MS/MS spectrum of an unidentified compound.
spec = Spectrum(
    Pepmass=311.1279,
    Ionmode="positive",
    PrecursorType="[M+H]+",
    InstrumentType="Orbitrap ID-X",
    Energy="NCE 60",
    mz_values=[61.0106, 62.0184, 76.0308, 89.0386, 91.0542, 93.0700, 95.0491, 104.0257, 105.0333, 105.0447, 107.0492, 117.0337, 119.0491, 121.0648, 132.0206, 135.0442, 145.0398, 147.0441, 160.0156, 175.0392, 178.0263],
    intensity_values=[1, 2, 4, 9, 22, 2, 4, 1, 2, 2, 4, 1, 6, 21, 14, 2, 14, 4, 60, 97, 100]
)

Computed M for [M+H]+: 311.1279 - 1.0073 = 310.1206
With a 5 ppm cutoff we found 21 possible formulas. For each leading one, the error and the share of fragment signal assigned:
C10H20FN4O4P 0.0 ppm, 88%
C19H18O4 +0.4 ppm, 95%
C17H20F2OS +1.1 ppm, 90%
C9H16F2N6O4 +1.7 ppm, 88%
C16H19FO5 -3.3 ppm, 95%
Fragment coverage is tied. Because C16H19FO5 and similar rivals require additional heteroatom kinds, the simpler C19H18O4 is chosen (+0.4 ppm; RDBE 11).
Observed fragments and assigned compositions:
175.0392 C10H7O3+, loss of C9H12O
160.0156 C9H4O3+, loss of C10H15O
132.0206 C8H4O2+, loss of C11H15O2
121.0648 C8H9O+, loss of C11H10O3
119.0491 C8H7O+, loss of C11H12O3
91.0542 C7H7+, loss of C12H12O4; benzyl/tropylium
89.0386 C7H5+, loss of C12H14O4
Possible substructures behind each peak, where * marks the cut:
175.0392 *C(=O)c1ccc2occc2c1OC
160.0156 *Oc1c(C(*)=O)ccc2occc12
132.0206 *Oc1c(*)ccc2occc12
121.0648 *C(OC)c1ccccc1
It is Ovalitenin B, C19H18O4; SMILES string COc1c(C(=O)CC(OC)c2ccccc2)ccc2occc12.
Stereo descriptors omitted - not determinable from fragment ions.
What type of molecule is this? Benzenoids > Benzene and substituted derivatives > Butyrophenones
